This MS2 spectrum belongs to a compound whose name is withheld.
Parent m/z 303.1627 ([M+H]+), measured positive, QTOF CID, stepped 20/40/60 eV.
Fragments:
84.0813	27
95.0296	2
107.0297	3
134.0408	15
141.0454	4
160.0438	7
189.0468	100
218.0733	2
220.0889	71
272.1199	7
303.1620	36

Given [M+H]+, one obtains M = 303.1627 - 1.0073 = 302.1554 Da.
Candidates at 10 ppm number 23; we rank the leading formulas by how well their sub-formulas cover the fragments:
C16H19FN4O +3.8 ppm, 100%
C8H21ClF2N8 +2.8 ppm, 87%
C8H23FN6O3S +5.9 ppm, 87%
C18H23ClN2 +1.5 ppm, 86%
Result: C16H19FN4O explains the most MS/MS signal at +3.8 ppm, RDBE 9.
Subformula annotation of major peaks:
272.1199 C15H15FN3O+, loss of methylamine (CH5N)
220.0889 C11H11FN3O+, loss of C5H9N
189.0468 C10H6FN2O+, loss of C6H14N2
160.0438 C9H5FN2+, loss of C7H15N2O
84.0813 C5H10N+, loss of C11H10FN3O; tetrahydropyridinium (piperidine type)
Putative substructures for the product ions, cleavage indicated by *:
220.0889 *N(C)C(=O)c1ccn(-c2ccccc2F)n1
189.0468 *C(=O)c1ccn(-c2ccccc2F)n1
160.0438 *c1ccn(-c2ccccc2F)n1
84.0813 *C1CCNCC1
Everything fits 1-(2-fluorophenyl)-N-methyl-N-(piperidin-4-yl)-1H-pyrazole-3-carboxamide, C16H19FN4O, SMILES CN(C(=O)c1ccn(-c2ccccc2F)n1)C1CCNCC1.
Remember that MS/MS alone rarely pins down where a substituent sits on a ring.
